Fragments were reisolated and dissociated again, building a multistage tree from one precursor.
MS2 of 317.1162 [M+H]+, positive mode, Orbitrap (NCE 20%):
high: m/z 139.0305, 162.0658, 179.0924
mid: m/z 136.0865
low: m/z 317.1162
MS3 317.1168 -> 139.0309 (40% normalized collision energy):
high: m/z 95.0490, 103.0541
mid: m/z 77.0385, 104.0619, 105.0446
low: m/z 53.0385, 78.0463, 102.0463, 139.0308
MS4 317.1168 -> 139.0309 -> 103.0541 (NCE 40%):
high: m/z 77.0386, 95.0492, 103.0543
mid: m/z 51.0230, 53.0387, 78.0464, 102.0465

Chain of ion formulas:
C16H18ClN4O+ -(C8H10N4O)-> C8H8Cl+ -(ClH)-> C8H7+
1. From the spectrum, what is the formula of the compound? C16H17ClN4O
2. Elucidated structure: CC(NC(=O)N1CCc2nccnc2C1)c1cccc(Cl)c1
